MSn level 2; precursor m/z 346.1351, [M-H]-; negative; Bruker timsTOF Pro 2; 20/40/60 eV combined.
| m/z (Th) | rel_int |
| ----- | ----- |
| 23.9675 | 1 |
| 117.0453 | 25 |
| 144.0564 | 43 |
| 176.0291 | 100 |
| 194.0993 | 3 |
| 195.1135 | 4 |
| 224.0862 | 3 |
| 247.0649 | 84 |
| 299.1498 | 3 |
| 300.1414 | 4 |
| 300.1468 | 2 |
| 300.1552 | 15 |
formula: C16H21N5O2S
smiles: CC(Sc1nncn1-c1ccccc1)C(=O)NC(=O)NC(C)(C)C
